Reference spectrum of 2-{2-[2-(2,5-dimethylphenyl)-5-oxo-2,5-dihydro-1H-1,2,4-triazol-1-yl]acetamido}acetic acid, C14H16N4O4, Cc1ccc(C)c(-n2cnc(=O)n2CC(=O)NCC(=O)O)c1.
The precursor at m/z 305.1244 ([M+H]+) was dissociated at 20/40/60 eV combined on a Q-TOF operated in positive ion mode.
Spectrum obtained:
Peak m/z | int
71.0249 | 4
77.0394 | 4
79.0550 | 4
103.0547 | 4
105.0706 | 16
117.0578 | 21
130.0657 | 10
131.0676 | 11
132.0805 | 37
145.0765 | 10
146.0838 | 5
147.0921 | 8
159.0921 | 15
190.0980 | 4
202.0982 | 6
230.0933 | 100
305.1254 | 37
CCS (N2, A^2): 177.1
